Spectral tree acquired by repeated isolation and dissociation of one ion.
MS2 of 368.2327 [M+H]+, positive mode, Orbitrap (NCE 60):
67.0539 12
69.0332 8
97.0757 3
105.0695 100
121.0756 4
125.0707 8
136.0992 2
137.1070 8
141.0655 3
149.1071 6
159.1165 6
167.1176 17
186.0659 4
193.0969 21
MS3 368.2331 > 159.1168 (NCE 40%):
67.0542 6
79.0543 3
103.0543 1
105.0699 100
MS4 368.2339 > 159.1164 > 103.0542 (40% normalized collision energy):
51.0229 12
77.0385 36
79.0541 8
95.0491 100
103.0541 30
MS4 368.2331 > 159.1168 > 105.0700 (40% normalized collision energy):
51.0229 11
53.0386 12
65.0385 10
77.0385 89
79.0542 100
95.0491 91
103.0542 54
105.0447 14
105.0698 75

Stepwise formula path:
C22H30N3O2+ -(C10H15N3O2)-> C12H15+ -(C4H8)-> C8H7+
C22H30N3O2+ -(C10H15N3O2)-> C12H15+ -(C4H6)-> C8H9+
FORMULA	C22H29N3O2
SMILES	CCn1ccnc1C1OCCC1C(=O)NC1(c2cccc(C)c2)CCCC1
NAME	(2R,3R)-2-(1-ethyl-1H-imidazol-2-yl)-N-[1-(3-methylphenyl)cyclopentyl]oxolane-3-carboxamide
